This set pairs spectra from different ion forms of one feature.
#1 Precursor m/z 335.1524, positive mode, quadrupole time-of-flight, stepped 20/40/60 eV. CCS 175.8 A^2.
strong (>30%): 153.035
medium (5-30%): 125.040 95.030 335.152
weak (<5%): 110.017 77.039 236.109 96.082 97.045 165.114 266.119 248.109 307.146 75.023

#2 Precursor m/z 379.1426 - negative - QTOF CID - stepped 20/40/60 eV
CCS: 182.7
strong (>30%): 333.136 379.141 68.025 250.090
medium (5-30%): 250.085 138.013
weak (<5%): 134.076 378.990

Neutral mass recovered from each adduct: 334.1451 from 335.1524 as [M+H]+; 334.1444 from 379.1426 as [M+HCOO]-.
1. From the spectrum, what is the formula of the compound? C16H19FN4O3
2. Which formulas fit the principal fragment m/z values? from the [M+HCOO]- precursor, 333.136 C16H18FN4O3-; 250.090 C13H13FNO3-; 68.025 C2H2N3-
3. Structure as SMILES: COc1ccc(C(=O)N2CCCC(O)(Cn3ccnn3)C2)cc1F
